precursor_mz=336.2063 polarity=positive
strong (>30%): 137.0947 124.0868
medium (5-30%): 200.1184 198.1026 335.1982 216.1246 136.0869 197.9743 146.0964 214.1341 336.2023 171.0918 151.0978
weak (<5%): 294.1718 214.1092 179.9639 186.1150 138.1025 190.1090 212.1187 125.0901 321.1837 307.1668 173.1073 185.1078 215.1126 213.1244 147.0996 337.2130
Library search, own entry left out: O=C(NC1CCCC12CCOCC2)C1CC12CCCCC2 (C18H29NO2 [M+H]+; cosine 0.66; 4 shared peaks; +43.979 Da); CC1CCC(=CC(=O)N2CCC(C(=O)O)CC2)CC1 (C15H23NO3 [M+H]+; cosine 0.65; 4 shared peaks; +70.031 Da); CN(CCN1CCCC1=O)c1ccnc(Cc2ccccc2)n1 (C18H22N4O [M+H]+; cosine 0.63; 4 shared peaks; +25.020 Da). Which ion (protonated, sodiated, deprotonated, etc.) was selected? [M]+. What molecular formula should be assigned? C19H24N6. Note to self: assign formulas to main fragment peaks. 335.1982 C19H23N6+, 216.1246 C11H14N5+, 214.1341 C13H16N3+, 200.1184 C12H14N3+, 198.1026 C12H12N3+, 137.0947 C7H11N3+, 136.0869 C7H10N3+, 124.0868 C6H10N3+. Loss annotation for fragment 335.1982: H. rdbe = 11. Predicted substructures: benzene ring, pyrazole. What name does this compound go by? 1-(2,5-dimethylphenyl)-5-methyl-N-({5H,6H,7H,8H-[1,2,4]triazolo[4,3-a]pyridin-3-yl}methyl)-1H-pyrazol-4-amine. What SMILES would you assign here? Cc1ccc(C)c(-n2ncc(NCc3nnc4n3CCCC4)c2C)c1. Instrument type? Orbitrap ID-X. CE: 30% (normalized).
